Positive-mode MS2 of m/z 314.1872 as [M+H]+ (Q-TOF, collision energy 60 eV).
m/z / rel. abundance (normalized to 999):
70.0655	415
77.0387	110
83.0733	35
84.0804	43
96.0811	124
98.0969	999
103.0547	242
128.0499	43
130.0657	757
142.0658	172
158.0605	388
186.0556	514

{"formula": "C18H23N3O2", "smiles": "c12cccc(C)c1ncc(C(=O)N(C)CC1CCCN1C)c2O"}
